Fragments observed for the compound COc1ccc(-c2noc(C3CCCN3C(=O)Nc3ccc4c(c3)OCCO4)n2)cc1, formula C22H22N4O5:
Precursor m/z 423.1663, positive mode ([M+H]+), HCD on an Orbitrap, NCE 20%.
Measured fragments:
- dominant: 70.0646 [C4H8N+],246.1236 [C13H16N3O2+]
- intermediate: 175.0499 [C9H7N2O2+],244.1080 [C13H14N3O2+],247.1075 [C13H15N2O3+]
- minor: 275.1027
